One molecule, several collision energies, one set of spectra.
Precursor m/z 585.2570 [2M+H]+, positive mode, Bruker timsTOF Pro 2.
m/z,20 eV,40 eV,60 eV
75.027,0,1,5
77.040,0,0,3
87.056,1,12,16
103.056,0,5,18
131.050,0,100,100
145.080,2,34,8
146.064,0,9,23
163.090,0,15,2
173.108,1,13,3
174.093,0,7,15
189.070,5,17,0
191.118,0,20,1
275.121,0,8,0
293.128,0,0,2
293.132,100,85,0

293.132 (C15H21N2O2S+) rules the low-energy spectrum, and 131.050 (C9H7O+) rules the high-energy one.
1. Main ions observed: 293.132 C15H21N2O2S+, 191.118 C11H15N2O+, 174.093 C8H16NOS+, 173.108 C11H13N2+, 163.090 C6H15N2OS+, 146.064 C6H12NOS+, 145.080 C6H13N2S+, 131.050 C9H7O+
2. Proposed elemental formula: C15H20N2O2S
3. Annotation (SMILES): CSC(C)C(=O)N1CCNC(=O)CC1c1ccccc1
